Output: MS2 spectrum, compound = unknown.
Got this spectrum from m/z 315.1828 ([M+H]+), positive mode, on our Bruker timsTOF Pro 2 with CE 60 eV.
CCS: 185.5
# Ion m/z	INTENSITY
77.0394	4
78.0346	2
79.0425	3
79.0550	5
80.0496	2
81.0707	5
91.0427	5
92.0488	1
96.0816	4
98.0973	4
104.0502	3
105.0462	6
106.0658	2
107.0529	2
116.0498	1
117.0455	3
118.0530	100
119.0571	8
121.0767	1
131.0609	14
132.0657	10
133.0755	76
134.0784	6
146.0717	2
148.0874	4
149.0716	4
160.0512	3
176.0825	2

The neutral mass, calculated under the [M+H]+ assumption, is 315.1828 - 1.0073 = 314.1755 Da.
With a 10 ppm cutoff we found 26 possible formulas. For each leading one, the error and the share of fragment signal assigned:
C10H22N10S +1.8 ppm, 90%
C17H22N4O2 +4.0 ppm, 97%
C14H26N4O2S -6.8 ppm, 89%
C12H20F2N8 -7.6 ppm, 92%
C10H19FN10O +8.9 ppm, 92%
A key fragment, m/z 160.0512, matches C8H6N3O+ derived from C17H22N4O2 and has no counterpart in C12H20F2N8.
Highest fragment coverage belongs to C17H22N4O2, which deviates by +4.0 ppm and has RDBE 9.
Key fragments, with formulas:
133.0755 C8H9N2+, loss of C9H14N2O2
131.0609 C8H7N2+, loss of C9H16N2O2
98.0973 C6H12N+, loss of C11H11N3O2
96.0816 C6H10N+, loss of C11H13N3O2
91.0427 C6H5N+, loss of C11H18N3O2
81.0707 C6H9+, loss of C11H14N4O2
79.0550 C6H7+, loss of C11H16N4O2
Fragments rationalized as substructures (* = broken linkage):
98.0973 *NC(*)C1CCCC1
96.0816 *NC(*)C1CCCC1
91.0427 *Cc1cnccc1*
81.0707 *C(*)C1CCCC1
Result: N-{cyclopentyl[3-(3-ethylpyridin-4-yl)-1,2,4-oxadiazol-5-yl]methyl}acetamide | C17H22N4O2 | CCc1cnccc1-c1noc(C(NC(C)=O)C2CCCC2)n1
